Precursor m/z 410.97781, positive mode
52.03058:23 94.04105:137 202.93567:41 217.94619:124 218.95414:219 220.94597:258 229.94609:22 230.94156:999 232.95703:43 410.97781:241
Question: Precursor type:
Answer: [M+H]+
Question: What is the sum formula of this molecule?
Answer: C14H11IN4OS
Question: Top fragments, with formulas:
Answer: 218.95414 C6H6IN+; 217.94619 C6H5IN+; 202.93567 C6H4I+
Question: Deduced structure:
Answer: CC(=O)c1nnc(-c2cccs2)n1Nc1ccc(I)cc1
Question: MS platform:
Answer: Orbitrap ID-X
Question: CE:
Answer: merged NCE 20/30
